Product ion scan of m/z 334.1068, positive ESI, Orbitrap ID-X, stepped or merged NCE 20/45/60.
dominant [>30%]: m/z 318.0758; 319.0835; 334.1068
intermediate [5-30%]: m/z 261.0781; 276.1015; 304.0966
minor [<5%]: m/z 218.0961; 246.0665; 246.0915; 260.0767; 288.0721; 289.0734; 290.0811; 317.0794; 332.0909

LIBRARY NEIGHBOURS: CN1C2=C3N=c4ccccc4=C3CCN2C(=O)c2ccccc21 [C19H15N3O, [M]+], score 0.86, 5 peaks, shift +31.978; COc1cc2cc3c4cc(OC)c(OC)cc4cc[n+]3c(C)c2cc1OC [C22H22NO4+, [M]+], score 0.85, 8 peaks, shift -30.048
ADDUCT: [M+H]+
FORMULA: C20H15NO4
NEUTRAL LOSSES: CH3 (a methyl radical) to 319.0835; CH2O (formaldehyde) to 304.0966
CLASS: Benzophenanthridine alkaloids
SMILES: c12ccc3c(c1CN(C)c1c-2ccc2cc4c(cc12)OCO4)OCO3
NAME: Dihydrosanguinarine
MAIN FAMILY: Papaveraceae
